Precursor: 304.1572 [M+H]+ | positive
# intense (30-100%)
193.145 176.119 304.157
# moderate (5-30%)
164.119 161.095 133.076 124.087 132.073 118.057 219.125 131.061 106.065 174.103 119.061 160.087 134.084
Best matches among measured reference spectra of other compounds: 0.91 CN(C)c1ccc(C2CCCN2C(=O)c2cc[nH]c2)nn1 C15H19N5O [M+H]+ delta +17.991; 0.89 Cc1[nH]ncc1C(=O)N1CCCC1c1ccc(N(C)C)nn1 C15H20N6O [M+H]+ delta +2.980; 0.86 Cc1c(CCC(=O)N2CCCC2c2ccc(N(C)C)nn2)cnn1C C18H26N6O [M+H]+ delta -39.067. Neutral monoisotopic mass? 303.1495. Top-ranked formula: C15H18FN5O. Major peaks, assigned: 219.125 C11H15N4O+, 133.076 C8H9N2+, 124.087 C6H10N3+. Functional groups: amide, pyrrolidine, aryl fluoride. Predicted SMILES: c1(F)c[nH]c(C(=O)N2CCCC2c2ccc(N(C)C)nn2)c1. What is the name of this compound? 6-[1-(4-fluoro-1H-pyrrole-2-carbonyl)pyrrolidin-2-yl]-N,N-dimethylpyridazin-3-amine. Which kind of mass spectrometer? Bruker timsTOF Pro 2. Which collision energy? 20/40/60 eV combined. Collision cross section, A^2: 170.0.
